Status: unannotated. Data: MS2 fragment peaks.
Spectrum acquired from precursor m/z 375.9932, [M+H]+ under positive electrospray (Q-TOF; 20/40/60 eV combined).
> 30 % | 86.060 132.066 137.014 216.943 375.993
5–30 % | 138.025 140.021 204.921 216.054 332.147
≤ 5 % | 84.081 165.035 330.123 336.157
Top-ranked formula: C14H15BrClNO4
Annotation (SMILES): C(=O)(CCc1cc(Cl)ccc1Br)N1CCOC(C(=O)O)C1
